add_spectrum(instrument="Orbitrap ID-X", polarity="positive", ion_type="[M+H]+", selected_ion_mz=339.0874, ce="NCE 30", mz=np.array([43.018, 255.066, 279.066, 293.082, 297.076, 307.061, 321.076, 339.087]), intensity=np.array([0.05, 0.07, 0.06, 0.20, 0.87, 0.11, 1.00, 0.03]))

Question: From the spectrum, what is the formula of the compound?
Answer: C19H14O6
Question: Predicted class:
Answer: Phenylpropanoids and polyketides > Angucyclines
Question: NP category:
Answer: Polyketides; Polycyclic aromatic polyketides; Angucyclines
Question: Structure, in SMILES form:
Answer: C1(=O)c2c(O)cccc2C(=O)c2c1c(O)cc1c2C(=O)CC(C)(O)C1
Question: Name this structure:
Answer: Rabelomycin
Question: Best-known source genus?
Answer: Streptomyces
